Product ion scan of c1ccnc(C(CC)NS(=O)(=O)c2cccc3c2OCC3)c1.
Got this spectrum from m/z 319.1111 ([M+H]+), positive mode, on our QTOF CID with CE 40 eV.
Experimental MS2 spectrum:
78.034 3
91.055 7
92.050 20
119.050 6
120.081 100
183.011 3
CCS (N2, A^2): 170.3
